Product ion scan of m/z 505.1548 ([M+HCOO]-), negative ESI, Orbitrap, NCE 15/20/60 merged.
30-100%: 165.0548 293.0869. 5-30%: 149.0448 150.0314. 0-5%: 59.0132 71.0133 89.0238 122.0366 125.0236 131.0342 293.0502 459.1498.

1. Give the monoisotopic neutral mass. 460.1581
2. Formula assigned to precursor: C21H29O14-
3. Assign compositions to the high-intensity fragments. 293.0869 C11H17O9-, 165.0548 C9H9O3-, 150.0314 C8H6O3-
4. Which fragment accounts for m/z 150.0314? C8H6O3-
5. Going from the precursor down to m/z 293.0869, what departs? C10H12O5
6. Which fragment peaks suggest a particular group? 59.0132 = acetate or sugar cross-ring ion
7. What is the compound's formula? C20H28O12
8. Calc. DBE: 7
9. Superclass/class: Organooxygen compounds
10. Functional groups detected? ketone, alcohol, methoxy, glycoside, benzene ring
11. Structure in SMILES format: COc1ccc(C(C)=O)c(OC2OC(COC3OCC(O)C(O)C3O)C(O)C(O)C2O)c1
12. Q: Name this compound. Paeonolide
